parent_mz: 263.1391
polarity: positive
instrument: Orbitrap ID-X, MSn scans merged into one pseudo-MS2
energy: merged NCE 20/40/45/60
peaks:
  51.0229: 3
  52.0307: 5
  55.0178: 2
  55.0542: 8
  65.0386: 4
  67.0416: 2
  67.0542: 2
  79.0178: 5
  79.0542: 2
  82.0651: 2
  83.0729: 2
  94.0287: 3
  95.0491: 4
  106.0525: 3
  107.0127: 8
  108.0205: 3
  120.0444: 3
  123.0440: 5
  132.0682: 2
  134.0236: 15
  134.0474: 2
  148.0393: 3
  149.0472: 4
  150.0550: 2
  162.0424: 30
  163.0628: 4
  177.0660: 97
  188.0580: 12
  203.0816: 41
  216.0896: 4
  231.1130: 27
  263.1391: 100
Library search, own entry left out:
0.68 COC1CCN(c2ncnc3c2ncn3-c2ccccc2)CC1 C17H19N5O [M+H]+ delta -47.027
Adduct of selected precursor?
[M+H]+
So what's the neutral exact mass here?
262.1317
What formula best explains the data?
C14H18N2O3
Which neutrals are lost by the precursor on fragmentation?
CH4O (methanol) to 231.1130
Compute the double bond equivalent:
7
Which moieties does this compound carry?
methoxy, benzene ring, piperidine
Top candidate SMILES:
COc1ccc2oc(N3CCC(OC)CC3)nc2c1
